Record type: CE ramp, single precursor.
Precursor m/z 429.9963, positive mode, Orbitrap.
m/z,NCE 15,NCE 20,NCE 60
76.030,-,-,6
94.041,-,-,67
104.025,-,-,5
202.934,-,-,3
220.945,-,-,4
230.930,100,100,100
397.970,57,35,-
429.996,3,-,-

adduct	[M+H]+
fragments	397.970 C15H13INO2S+, 230.930 C7H4IO+
formula	C16H16INO3S
smiles	COC(=O)c1cc(C(C)C)sc1NC(=O)c1ccccc1I
